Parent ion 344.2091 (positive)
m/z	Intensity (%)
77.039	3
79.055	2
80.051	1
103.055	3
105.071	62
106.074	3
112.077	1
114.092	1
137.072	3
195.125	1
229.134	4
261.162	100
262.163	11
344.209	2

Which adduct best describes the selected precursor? [M+H]+
Exact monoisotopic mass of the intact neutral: 343.2008
Give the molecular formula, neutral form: C18H25N5O2
Which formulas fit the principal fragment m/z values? 261.162 C15H21N2O2+; 229.134 C14H17N2O+; 105.071 C8H9+
What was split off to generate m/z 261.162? C3H5N3
Output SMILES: COC1CC(c2nncn2C)N(CC(=O)NCc2ccccc2C)C1
Instrument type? Bruker timsTOF Pro 2
CE: 20/40/60 eV combined
Collision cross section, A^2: 188.6
